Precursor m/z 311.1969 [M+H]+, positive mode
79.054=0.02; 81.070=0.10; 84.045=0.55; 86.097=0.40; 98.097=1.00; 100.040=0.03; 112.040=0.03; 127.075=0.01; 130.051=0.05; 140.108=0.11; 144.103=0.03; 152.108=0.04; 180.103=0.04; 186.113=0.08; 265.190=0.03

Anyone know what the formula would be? C16H26N2O4. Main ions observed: 140.108 C8H14NO+; 98.097 C6H12N+; 86.097 C5H12N+; 84.045 C4H6NO+; 81.070 C6H9+. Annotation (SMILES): CC(C)CN1CC(C(=O)NC2(C(=O)O)CCCCC2)CC1=O. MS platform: Bruker timsTOF Pro 2. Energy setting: 40 eV. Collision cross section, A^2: 177.2.
